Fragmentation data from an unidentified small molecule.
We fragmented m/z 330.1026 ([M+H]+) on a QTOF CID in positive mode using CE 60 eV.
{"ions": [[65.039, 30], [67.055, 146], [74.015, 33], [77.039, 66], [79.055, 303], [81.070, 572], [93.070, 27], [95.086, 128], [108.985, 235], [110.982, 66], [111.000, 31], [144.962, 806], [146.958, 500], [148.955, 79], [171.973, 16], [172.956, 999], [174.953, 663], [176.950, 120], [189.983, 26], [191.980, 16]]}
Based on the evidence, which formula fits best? C16H21Cl2NO2. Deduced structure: O=C(NC(CCO)C1CCCCC1)c1ccc(Cl)cc1Cl.
